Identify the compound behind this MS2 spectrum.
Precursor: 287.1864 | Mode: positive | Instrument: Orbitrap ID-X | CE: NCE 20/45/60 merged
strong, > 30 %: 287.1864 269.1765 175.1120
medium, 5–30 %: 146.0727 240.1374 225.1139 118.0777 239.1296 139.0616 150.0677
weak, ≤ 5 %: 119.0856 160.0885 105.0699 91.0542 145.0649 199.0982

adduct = [M+H]+
precursor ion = C16H23N4O+
neutral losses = H2O (water) to 269.1765
formula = C16H22N4O
smiles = CCC(C)(C)c1ccc(C(=O)Nc2nc(C)n(C)n2)cc1
name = N-(1,5-dimethyl-1H-1,2,4-triazol-3-yl)-4-(2-methylbutan-2-yl)benzamide
